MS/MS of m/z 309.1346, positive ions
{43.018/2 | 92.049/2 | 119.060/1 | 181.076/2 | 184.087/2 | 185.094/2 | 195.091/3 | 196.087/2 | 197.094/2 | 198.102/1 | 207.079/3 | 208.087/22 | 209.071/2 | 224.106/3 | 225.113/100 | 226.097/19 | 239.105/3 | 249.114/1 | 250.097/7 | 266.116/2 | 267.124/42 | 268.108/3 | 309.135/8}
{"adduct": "[M+H]+", "neutral_mass": "308.1273", "formula": "C17H16N4O2", "neutral_losses": "C2H2O (ketene) to 267.124", "groups": "amide, benzene ring, imidazole", "smiles": "CC(=O)Nc1cc(NC(C)=O)cc(-c2nc3ccccc3[nH]2)c1", "instrument": "Orbitrap ID-X", "collision_energy": "NCE 60"}
